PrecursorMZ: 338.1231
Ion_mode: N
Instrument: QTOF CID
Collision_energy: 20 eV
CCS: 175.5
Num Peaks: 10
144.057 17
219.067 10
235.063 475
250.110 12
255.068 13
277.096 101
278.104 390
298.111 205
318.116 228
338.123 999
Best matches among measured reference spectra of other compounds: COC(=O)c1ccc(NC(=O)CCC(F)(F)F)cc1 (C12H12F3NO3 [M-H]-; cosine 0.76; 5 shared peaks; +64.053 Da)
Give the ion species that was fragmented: [M-H]-
Formula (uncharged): C15H16F3N5O
For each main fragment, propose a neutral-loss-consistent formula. 318.116 C15H14F2N5O-, 298.111 C15H13FN5O-, 278.104 C15H12N5O-, 235.063 C13H7N4O-
NEUTRAL_LOSSES: FH (hydrogen fluoride) to 318.116
Calc. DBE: 9
Putative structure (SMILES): CN1CC(C(=O)Nc2c[nH]nc2-c2ccccn2)C(C(F)(F)F)C1
